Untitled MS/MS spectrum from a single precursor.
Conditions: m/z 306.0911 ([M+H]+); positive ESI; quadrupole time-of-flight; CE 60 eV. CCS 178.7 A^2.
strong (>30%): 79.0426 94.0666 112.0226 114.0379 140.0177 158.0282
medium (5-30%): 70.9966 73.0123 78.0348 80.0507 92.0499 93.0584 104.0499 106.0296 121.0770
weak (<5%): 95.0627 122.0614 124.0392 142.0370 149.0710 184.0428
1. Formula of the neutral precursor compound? C14H15N3O3S
2. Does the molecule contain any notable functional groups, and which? ester, amide, pyridine, thiazole
3. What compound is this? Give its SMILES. O=C(NCCOC(=O)c1sc(C)nc1C)c1ccncc1
4. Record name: 2-[(pyridin-4-yl)formamido]ethyl 2,4-dimethyl-1,3-thiazole-5-carboxylate
